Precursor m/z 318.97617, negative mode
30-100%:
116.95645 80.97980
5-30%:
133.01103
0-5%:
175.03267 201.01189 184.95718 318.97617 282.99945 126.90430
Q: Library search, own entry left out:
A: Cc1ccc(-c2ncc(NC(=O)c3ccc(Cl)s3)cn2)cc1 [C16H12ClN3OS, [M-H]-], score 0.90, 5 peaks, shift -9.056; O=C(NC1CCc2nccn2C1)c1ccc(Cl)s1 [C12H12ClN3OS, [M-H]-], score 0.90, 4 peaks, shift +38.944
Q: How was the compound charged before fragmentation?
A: [M-H]-
Q: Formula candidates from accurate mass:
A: C10H7F2N2O4PS (+0.7 ppm), C10H8O10S (-1.2 ppm), C9H3F3N4O4S (+2.3 ppm), C14H9ClN2OS2 (-3.2 ppm), C14H6ClFN2O2S (+3.7 ppm); 44 CHNOPSFCl formulas within 5 ppm
Q: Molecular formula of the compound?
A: C14H9ClN2OS2
Q: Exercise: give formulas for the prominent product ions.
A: 116.95645 C4H2ClS-, 80.97980 C4HS-
Q: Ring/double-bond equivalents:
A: 11
Q: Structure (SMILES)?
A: O=C(Nc1nc(-c2ccccc2)cs1)c1ccc(Cl)s1
Q: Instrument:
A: Orbitrap ID-X
Q: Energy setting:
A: NCE 45
